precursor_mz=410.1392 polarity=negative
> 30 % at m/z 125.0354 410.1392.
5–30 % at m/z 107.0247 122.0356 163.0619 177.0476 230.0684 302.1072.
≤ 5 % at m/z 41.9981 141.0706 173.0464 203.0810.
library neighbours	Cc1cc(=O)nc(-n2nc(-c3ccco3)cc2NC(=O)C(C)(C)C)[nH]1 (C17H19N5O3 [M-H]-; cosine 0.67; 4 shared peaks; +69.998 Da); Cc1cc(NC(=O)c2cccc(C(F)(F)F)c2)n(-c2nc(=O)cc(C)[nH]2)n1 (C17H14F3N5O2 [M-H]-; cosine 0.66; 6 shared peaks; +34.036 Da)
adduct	[M-H]-
neutral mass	411.1462
formula	C21H22ClN5O2
precursor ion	C21H21ClN5O2-
smiles	Cc1cc(NC(=O)C2(c3ccc(Cl)cc3)CCCC2)n(-c2nc(=O)cc(C)[nH]2)n1
instrument	Orbitrap ID-X
collision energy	NCE 20/45/60 merged
